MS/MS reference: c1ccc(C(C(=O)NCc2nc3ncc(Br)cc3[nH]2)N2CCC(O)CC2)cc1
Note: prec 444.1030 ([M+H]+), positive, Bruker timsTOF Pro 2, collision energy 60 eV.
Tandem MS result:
S above 30% of base peak at m/z 91.055 [C7H7+]; 190.123 [C12H16NO+]; 209.967 [C7H5BrN3+].
M 5-30% at m/z 79.056 [C6H7+]; 106.066 [C7H8N+]; 118.065 [C8H8N+]; 182.956; 197.966 [C6H5BrN3+]; 210.974; 224.977 [C7H6BrN4+]; 285.999.
W below 5% at m/z 120.081 [C8H10N+]; 133.053; 155.944; 300.012; 325.008 [C15H10BrN4+].
CCS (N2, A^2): 203.8
